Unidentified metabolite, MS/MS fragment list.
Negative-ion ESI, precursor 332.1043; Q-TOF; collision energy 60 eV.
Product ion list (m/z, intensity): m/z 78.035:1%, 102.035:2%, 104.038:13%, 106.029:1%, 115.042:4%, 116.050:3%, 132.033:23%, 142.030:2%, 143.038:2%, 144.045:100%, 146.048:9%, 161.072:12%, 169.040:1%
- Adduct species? [M-H]-
- Neutral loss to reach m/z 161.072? C10H5NO2
- Chemical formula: C19H15N3O3
- What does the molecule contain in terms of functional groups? amide; benzene ring; pyridine
- What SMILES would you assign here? CCc1nc2cc(NC(=O)c3c[nH]c4ccccc4c3=O)ccc2o1
